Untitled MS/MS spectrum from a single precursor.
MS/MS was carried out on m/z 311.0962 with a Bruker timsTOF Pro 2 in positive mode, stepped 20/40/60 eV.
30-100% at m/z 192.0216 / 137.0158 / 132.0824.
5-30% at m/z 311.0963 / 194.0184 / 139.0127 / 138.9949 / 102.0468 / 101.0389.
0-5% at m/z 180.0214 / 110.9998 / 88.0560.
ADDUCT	[M+H]+
FORMULA	C15H16ClFN2O2
SMILES	OCC1CC(F)CN1Cc1ncc(-c2cccc(Cl)c2)o1
